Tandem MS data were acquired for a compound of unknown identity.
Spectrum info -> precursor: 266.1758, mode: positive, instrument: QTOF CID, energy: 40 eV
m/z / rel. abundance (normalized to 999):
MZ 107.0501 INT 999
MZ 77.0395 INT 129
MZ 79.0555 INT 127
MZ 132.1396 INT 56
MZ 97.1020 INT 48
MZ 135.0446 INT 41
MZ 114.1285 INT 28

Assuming [M+H]+, subtracting the adduct gives 266.1758 - 1.0073 = 265.1685 Da for the neutral.
9 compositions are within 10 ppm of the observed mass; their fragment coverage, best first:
C15H23NO3 +2.8 ppm, 100%
C13H20FN5 -6.6 ppm, 23%
C12H24FNO4 -1.6 ppm, 18%
C8H20FN7O2 +8.6 ppm, 18%
C10H24ClN5O +6.0 ppm, 12%
Alternative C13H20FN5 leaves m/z 107.0501 unexplained; C15H23NO3 annotates it as C7H7O+.
We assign C15H23NO3, which fits the MS/MS peaks best (+2.8 ppm; RDBE = 5).
Product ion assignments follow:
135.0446 C8H7O2+, loss of C7H17NO
132.1396 C7H18NO+, loss of C8H6O2
107.0501 C7H7O+, loss of C8H17NO2
97.1020 C7H13+, loss of C8H11NO3
79.0555 C6H7+, loss of C9H17NO3
77.0395 C6H5+, loss of C9H19NO3; phenyl
This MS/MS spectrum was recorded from CC(C)(C)CC(CO)NC(=O)Cc1ccccc1O, which has the formula C15H23NO3.
